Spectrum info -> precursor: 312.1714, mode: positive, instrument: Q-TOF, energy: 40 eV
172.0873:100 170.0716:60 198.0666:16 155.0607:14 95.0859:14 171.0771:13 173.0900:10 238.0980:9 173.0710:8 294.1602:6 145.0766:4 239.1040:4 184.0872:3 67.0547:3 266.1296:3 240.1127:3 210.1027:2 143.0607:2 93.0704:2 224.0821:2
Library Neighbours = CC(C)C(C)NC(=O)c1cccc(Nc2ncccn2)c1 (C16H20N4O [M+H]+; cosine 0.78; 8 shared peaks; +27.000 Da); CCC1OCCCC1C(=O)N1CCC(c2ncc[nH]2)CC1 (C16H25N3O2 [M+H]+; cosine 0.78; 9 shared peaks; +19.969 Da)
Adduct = [M+H]+
Neutral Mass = 311.1634
Formula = C18H21N3O2
Precursor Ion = C18H22N3O2+
Fragments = 198.0666 C11H8N3O+, 172.0873 C10H10N3+, 170.0716 C10H8N3+, 155.0607 C10H7N2+, 95.0859 C7H11+
Smiles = c1ccnc(-c2ccc(NC(=O)C3CCOC(CC)C3)cc2)n1
